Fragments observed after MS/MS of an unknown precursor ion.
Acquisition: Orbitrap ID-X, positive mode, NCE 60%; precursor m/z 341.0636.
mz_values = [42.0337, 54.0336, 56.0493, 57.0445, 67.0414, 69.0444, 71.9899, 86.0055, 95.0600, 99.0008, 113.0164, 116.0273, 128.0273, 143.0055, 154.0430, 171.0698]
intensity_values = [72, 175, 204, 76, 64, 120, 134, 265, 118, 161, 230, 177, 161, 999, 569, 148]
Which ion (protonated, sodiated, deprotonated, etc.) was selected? [M+H]+. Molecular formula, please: C14H14ClFN4OS. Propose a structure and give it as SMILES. Cc1nnc(N2CC(NC(=O)Cc3c(F)cccc3Cl)C2)s1.
